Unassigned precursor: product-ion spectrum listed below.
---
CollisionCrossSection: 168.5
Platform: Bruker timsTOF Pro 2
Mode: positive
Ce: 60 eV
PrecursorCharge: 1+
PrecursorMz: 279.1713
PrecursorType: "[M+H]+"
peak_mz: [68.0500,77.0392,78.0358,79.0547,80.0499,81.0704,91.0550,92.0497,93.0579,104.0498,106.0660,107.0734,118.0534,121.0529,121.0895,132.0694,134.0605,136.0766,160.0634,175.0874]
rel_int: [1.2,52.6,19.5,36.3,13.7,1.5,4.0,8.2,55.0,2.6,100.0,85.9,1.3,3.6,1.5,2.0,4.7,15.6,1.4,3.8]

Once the [M+H]+ adduct is accounted for, M = 279.1713 - 1.0073 = 278.1640 Da.
With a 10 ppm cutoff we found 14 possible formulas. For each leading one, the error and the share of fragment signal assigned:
C15H22N2O3 +3.5 ppm, 95%
C13H19FN6 -5.4 ppm, 91%
C8H19FN8O2 +9.1 ppm, 55%
C10H20F2N6O -9.5 ppm, 54%
The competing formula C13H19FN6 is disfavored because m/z 136.0766, explained by C15H22N2O3 as C8H10NO+, is not a subformula ion of it.
Looks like C15H22N2O3 is the answer: fragments fit, +3.5 ppm, RDBE 6.
Fragment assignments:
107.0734 C7H9N+, loss of C8H14NO3
106.0660 C7H8N+, loss of C8H15NO3
93.0579 C6H7N+, loss of C9H16NO3
79.0547 C6H7+, loss of C9H16N2O3
77.0392 C6H5+, loss of C9H18N2O3
Answer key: 3-ethyl-5-[(2S,4R)-4-methoxy-2-(methoxymethyl)pyrrolidine-1-carbonyl]pyridine (C15H22N2O3); SMILES CCc1cncc(C(=O)N2CC(OC)CC2COC)c1
